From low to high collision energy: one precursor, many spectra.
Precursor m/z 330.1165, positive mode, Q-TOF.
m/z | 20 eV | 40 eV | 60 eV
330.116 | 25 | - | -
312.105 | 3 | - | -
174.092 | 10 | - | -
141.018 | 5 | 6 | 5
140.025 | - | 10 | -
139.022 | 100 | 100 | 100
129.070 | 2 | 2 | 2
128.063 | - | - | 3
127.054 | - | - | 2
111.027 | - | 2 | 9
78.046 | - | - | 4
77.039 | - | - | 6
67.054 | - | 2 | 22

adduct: [M+H]+
fragments: 174.092 C11H12NO+, 139.022 C7H7OS+
formula: C18H19NO3S
smiles: Cc1cc(C(=O)N2CC(C(=O)O)C(c3ccccc3)C2)sc1C
name: rac-(3R,4R)-1-(4,5-dimethylthiophene-2-carbonyl)-4-phenylpyrrolidine-3-carboxylic acid
